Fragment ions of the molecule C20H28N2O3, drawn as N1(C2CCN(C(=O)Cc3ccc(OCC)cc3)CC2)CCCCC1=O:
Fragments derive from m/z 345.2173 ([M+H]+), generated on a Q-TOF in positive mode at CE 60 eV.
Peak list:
+++, > 30 %: 107.0496 | ++, 5–30 %: 77.0394	84.0811	100.0761 | +, ≤ 5 %: 135.0812	138.0917
